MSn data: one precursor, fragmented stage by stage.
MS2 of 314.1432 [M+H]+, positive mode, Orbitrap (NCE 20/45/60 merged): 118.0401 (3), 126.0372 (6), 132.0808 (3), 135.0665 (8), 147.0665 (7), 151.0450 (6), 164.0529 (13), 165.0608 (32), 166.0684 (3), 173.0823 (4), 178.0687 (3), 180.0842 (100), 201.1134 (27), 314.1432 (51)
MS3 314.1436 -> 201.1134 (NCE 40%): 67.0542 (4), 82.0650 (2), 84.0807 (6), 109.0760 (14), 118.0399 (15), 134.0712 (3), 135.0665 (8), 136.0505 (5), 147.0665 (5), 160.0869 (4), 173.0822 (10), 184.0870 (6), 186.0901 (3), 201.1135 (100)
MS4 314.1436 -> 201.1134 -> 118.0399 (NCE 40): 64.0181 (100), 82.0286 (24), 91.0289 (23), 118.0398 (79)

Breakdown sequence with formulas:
C16H20N5S+ -(C5H7NS)-> C11H13N4+ -(C5H9N)-> C6H4N3+
Question: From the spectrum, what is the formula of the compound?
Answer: C16H19N5S
Question: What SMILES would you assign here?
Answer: CCc1csc(C2CCCN(c3ncnc4[nH]ccc34)C2)n1
